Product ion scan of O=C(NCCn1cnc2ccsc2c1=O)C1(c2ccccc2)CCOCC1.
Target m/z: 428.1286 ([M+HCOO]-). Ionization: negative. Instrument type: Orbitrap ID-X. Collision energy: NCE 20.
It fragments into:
44.998: 0.21
150.996: 1.00
382.122: 0.79
